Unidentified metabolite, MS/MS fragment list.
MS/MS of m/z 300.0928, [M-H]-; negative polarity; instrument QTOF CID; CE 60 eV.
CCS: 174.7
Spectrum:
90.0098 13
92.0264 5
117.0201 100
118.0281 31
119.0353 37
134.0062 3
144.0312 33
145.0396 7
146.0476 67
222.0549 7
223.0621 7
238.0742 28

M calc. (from [M-H]-): 300.0928 + 1.0073 = 301.1001 Da
Taking C14H15N5OS from the 35 candidates at 10 ppm (+1.1 ppm error, RDBE 10).
Top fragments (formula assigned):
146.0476 C6H4N5-, loss of C8H10OS
144.0312 C6H2N5-, loss of C8H12OS
119.0353 C5H3N4-, loss of C9H11NOS
117.0201 C5HN4-, loss of C9H13NOS
Interpreted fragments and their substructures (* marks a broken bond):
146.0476 *N(C)c1ncnc2nc[nH]c12
144.0312 *CN(*)c1ncnc2nc[nH]c12
119.0353 *c1ncnc2nc[nH]c12
117.0201 *c1ncnc2nc[nH]c12
Conclusion: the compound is CN(Cc1ccc(S(C)=O)cc1)c1ncnc2nc[nH]c12, formula C14H15N5OS.
